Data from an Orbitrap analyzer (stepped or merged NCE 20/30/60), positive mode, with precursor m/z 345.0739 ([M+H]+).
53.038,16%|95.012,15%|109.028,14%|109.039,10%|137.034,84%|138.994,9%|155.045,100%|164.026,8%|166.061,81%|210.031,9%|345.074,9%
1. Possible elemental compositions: C12H17ClF3N2O2P (-0.6 ppm), C16H13ClN4O3 (-2.9 ppm), C10H18Cl2N4O5 (+3.5 ppm); 61 CHNOPSFCl formulas within 5 ppm
2. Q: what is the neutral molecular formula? C16H13ClN4O3
3. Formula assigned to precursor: C16H14ClN4O3+
4. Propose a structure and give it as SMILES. Cn1nc(C(=O)NCc2cc(-c3ccc(Cl)cc3)on2)ccc1=O
